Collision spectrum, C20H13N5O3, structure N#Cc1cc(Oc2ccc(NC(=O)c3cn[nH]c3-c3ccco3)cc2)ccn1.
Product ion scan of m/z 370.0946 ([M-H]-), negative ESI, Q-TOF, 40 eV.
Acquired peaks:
over 30%:
133.041 [C7H5N2O-]
5 to 30%:
210.067 [C12H8N3O-] / 183.057 [C11H7N2O-] / 168.057 [C10H6N3-] / 119.026 [C6H3N2O-] / 105.047 [C6H5N2-] / 103.031 [C6H3N2-]
up to 5%:
236.046 [C13H6N3O2-] / 106.031 [C6H4NO-] / 92.015 [C5H2NO-] / 78.035 [C5H4N-] / 77.040 [C6H5-]
Ion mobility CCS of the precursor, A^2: 196.8
